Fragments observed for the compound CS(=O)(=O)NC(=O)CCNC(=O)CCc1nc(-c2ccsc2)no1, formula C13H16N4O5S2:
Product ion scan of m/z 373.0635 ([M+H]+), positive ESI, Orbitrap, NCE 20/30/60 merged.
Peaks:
55.0177 (94, C3H3O+), 72.0441 (9, C3H6NO+), 84.0441 (10, C4H6NO+), 98.0597 (2, C5H8NO+), 100.0212 (7), 100.0391 (15, C4H6NO2+), 112.0392 (7, C5H6NO2+), 125.0166 (11, C5H5N2S+), 126.0548 (25, C6H8NO2+), 136.0214 (21), 150.0218 (9, C4H8NO3S+), 151.0322 (3, C7H7N2S+), 154.0498 (100), 179.0274 (31, C8H7N2OS+), 206.0383 (3, C9H8N3OS+), 207.0223 (39, C9H7N2O2S+), 224.0490 (11, C9H10N3O2S+), 236.0489 (9, C10H10N3O2S+), 249.0542 (30), 278.0596 (73, C12H12N3O3S+)
